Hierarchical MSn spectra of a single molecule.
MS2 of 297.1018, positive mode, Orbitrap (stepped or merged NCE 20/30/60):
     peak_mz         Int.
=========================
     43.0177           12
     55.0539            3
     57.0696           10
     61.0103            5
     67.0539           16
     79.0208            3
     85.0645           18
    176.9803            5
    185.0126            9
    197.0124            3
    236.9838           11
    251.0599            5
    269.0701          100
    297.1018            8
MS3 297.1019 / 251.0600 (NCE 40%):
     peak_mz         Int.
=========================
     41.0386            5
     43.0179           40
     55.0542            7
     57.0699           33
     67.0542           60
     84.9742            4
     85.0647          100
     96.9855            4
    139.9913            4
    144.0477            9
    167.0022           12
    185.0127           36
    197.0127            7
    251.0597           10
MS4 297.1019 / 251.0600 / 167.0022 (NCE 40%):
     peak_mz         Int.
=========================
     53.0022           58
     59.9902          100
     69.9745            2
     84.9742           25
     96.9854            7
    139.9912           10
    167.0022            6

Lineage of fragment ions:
C12H17N4O3S+, minus C2H6O gives C10H11N4O2S+, minus C5H8O gives C5H3N4OS+
1. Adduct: [M+H]+
2. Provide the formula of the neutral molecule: C12H16N4O3S
3. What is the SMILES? CCOC(=O)c1ncn2nc(NCC3CCCO3)sc12
